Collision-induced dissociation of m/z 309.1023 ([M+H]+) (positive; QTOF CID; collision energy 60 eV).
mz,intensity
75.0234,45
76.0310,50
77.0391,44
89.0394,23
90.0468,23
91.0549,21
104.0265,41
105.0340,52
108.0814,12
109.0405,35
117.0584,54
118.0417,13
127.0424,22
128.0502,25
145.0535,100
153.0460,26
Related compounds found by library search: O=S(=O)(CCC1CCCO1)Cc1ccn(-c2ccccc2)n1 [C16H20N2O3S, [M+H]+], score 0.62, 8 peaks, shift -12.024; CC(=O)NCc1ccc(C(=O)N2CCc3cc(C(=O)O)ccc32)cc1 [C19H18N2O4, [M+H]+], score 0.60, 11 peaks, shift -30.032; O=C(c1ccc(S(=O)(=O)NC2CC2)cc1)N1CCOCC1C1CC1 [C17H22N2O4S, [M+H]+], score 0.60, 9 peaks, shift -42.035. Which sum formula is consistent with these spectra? C13H16N4O3S. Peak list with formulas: 109.0405 C5H5N2O+; 105.0340 C7H5O+; 89.0394 C7H5+; 77.0391 C6H5+; 76.0310 C6H4+; 75.0234 C6H3+. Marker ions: 105.0340 = benzoyl; 77.0391 = phenyl. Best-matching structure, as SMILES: CCNS(=O)(=O)c1cccc(C(=O)Nc2cnn(C)c2)c1. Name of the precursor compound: 3-(ethylsulfamoyl)-N-(1-methyl-1H-pyrazol-4-yl)benzamide.
